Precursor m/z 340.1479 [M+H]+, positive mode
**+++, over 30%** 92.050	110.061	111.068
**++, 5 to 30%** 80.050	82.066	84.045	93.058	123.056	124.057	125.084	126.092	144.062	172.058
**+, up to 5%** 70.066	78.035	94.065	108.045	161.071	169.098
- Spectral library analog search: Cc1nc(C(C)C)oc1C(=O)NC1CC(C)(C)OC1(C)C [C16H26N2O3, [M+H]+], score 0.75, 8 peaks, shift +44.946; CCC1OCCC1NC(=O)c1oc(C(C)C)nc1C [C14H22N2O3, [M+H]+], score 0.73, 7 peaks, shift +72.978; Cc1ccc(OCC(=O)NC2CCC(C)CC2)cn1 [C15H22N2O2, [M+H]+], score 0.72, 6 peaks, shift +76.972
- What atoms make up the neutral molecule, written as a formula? C16H19F2N3O3
- Parent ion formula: C16H20F2N3O3+
- Write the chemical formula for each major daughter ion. 172.058 C8H8F2NO+; 126.092 C7H12NO+; 111.068 C6H9NO+; 93.058 C6H7N+; 84.045 C4H6NO+
- Which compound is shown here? N-{[2-(2,2-difluoroethoxy)pyridin-3-yl]methyl}-4-methyl-2-(propan-2-yl)-1,3-oxazole-5-carboxamide
- Deduced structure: Cc1nc(C(C)C)oc1C(=O)NCc1cccnc1OCC(F)F
- MS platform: Bruker timsTOF Pro 2
- Collision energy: 60 eV
- CCS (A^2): 178.5
